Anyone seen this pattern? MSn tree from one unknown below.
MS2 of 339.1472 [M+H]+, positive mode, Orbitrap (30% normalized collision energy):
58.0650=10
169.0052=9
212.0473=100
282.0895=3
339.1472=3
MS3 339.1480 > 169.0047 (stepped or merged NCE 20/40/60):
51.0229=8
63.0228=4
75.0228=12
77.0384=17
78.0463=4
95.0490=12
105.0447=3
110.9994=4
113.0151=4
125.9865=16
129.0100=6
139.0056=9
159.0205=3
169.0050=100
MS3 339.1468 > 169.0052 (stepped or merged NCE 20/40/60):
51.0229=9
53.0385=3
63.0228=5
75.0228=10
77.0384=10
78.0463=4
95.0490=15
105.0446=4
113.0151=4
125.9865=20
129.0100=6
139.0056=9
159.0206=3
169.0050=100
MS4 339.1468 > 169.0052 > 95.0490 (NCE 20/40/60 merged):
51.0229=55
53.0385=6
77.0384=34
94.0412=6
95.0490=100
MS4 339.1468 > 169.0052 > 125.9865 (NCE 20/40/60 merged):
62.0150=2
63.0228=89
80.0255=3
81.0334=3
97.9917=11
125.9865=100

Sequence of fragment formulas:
C17H24ClN2O3+ -(C9H18N2O)-> C8H6ClO2+ -(C2H3O)-> C6H3ClO+
Which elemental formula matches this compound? C17H23ClN2O3. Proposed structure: c1c(C(=O)N2CCOC23CCN(CC)CC3)ccc(OC)c1Cl. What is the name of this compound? 4-(3-chloro-4-methoxybenzoyl)-8-ethyl-1-oxa-4,8-diazaspiro[4.5]decane.
